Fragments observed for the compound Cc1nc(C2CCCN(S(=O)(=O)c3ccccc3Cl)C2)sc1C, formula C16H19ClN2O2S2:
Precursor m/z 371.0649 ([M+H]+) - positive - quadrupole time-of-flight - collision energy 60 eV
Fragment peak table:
> 30 % at m/z 111.000, 114.038, 140.053, 166.069.
5–30 % at m/z 126.038, 127.046, 151.046, 152.053.
Collision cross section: 175.7
